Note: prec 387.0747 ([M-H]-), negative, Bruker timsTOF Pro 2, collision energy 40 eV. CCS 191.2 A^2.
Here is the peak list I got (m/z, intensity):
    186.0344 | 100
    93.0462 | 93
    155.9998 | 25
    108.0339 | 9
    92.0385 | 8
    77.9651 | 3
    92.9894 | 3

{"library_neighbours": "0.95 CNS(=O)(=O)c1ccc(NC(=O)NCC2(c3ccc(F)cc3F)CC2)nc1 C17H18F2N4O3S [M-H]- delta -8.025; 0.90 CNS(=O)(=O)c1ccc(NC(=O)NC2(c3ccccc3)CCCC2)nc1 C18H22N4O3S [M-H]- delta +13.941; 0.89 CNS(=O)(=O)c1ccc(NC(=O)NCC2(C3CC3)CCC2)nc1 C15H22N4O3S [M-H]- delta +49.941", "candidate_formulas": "C14H18Cl2N6O3 (+0.6 ppm), C15H15F3N4O3S (+0.7 ppm), C10H18F6N4OS2 (-1.7 ppm), C26H10F2N2 (+2.0 ppm); 195 CHNOPSFCl formulas within 10 ppm", "formula": "C15H15F3N4O3S", "groups": "sulfonamide, urea, benzene ring, pyridine, trifluoromethyl", "smiles": "CNS(=O)(=O)c1ccc(NC(=O)NCc2cccc(C(F)(F)F)c2)nc1"}
